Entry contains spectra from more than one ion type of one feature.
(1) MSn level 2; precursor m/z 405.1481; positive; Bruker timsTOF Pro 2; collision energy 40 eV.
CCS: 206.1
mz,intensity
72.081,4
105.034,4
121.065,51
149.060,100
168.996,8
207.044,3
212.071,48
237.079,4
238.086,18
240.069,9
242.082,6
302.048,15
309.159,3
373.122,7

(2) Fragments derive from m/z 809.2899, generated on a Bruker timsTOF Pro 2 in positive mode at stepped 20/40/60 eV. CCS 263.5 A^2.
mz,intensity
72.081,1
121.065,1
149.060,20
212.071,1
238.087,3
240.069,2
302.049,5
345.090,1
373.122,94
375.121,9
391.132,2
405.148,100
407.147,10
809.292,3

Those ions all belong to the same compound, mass 404.1408 from 405.1481 as [M+H]+; 404.1413 from 809.2899 as [2M+H]+.
Q: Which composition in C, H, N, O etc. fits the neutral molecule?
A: C20H24N2O5S
Q: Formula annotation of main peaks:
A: from the [M+H]+ precursor, 302.048 C15H12NO4S+, 240.069 C11H14NO3S+, 238.086 C15H12NO2+, 149.060 C9H9O2+, 121.065 C8H9O+
Q: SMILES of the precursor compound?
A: c1cc(CNC(=O)c2cccc(S(=O)(=O)N(CC)CC)c2)ccc1C(=O)OC
